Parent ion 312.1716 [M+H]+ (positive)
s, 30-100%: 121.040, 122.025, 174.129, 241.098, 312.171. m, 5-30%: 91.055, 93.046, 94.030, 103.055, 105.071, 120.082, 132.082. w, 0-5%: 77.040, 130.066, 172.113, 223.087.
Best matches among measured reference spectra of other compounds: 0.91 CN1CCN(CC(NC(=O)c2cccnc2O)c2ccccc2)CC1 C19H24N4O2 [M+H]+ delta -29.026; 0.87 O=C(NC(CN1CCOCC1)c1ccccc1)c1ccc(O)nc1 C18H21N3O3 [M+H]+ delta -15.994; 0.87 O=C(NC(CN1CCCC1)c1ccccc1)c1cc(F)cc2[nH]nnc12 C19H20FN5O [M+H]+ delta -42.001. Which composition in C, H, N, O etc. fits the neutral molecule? C18H21N3O2. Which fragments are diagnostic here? 91.055 = benzyl/tropylium. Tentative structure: O=C(NC(CN1CCCC1)c1ccccc1)c1cccnc1O. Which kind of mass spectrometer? Bruker timsTOF Pro 2. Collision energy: 20/40/60 eV combined. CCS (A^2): 176.2.
